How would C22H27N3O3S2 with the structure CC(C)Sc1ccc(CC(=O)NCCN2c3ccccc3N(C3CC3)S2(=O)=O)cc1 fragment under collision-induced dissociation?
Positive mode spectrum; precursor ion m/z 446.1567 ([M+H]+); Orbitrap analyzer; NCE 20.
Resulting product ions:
mz,intensity,formula
82.0649,56,
109.0760,4,
119.0603,12,
147.0914,15,C9H11N2+
161.1071,30,C10H13N2+
162.1023,3,
165.0732,11,C10H13S+
173.1073,81,C11H13N2+
190.1338,4,C11H16N3+
236.1104,100,C13H18NOS+
254.0648,3,
254.0958,85,C11H16N3O2S+
274.1261,5,
354.1628,24,C20H24N3OS+
364.1837,6,C22H26N3S+
382.1954,12,C22H28N3OS+
446.1568,17,C22H28N3O3S2+
